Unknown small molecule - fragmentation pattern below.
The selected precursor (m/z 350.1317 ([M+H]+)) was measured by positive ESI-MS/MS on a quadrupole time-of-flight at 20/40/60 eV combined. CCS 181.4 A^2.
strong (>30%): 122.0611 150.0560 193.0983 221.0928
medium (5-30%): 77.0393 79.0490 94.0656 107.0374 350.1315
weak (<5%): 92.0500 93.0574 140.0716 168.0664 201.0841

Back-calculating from [M+H]+, 350.1317 - 1.0073 yields a neutral mass of 349.1244 Da.
Within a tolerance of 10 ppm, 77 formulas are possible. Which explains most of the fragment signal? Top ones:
C12H15N9O4 -0.8 ppm, 100%
C14H18F3N3O4 -1.5 ppm, 100%
C17H17F2N3O3 +1.8 ppm, 100%
Same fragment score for C17H17F2N3O3 and C12H15N9O4; reported formula C17H17F2N3O3 (error +1.8 ppm, RDBE 10).
Key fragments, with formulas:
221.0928 C11H13N2O3+, loss of C6H5F2N
201.0841 C9H11F2N2O+, loss of C8H7NO2
94.0656 C6H8N+, loss of C11H10F2N2O3
92.0500 C6H6N+, loss of C11H12F2N2O3
Substructures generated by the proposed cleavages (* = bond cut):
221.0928 *C(=O)CN(C)C(=O)Cc1cccc(OC)n1
201.0841 *N(C)CC(=O)Nc1cc(F)cc(F)c1
94.0656 *Cc1cccc(*)n1
92.0500 *Cc1cccc(*)n1
Annotated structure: N-(3,5-difluorophenyl)-2-[2-(6-methoxypyridin-2-yl)-N-methylacetamido]acetamide (C17H17F2N3O3), COc1cccc(CC(=O)N(C)CC(=O)Nc2cc(F)cc(F)c2)n1
